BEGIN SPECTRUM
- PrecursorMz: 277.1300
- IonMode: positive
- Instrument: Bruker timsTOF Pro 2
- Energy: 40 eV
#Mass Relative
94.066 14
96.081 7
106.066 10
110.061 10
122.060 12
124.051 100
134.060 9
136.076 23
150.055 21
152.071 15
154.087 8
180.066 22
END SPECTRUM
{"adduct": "[M+H]+", "neutral_mass": "276.1222", "precursor_ion": "C13H17N4O3+", "fragments": "180.066 C9H10NO3+, 152.071 C8H10NO2+, 150.055 C8H8NO2+, 136.076 C8H10NO+, 124.051 C5H6N3O+, 122.060 C7H8NO+, 106.066 C7H8N+, 94.066 C6H8N+", "formula": "C13H16N4O3", "rdbe": "8", "groups": "amide, pyrazole", "smiles": "c1(NC(=O)c2coc(C3CCOCC3)n2)ccnn1C"}
